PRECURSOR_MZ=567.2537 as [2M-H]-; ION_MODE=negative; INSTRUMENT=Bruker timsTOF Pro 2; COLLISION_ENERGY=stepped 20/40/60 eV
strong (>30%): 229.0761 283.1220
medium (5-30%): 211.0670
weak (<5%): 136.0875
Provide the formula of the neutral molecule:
C12H20N4O2S
Peak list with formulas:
283.1220 C12H19N4O2S-, 229.0761 C8H13N4O2S-, 211.0670 C8H11N4OS-, 136.0875 C7H10N3-
In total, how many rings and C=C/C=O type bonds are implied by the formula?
5
Any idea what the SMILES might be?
C(NS(=O)(=O)CCC=C)c1nnc(C2CCC2)n1C
Any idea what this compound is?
N-[(5-cyclobutyl-4-methyl-4H-1,2,4-triazol-3-yl)methyl]but-3-ene-1-sulfonamide
